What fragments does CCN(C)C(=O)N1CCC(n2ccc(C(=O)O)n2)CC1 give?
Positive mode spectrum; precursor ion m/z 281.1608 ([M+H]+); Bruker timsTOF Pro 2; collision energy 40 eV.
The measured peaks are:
Medium (5-30%): [84.082 [C5H10N+],110.061 [C6H8NO+],125.035 [C5H5N2O2+],161.071 [C9H9N2O+],222.088 [C10H12N3O3+]]
Strong (above 30% of base peak): [86.061 [C4H8NO+],95.025 [C4H3N2O+],204.078 [C10H10N3O2+]]
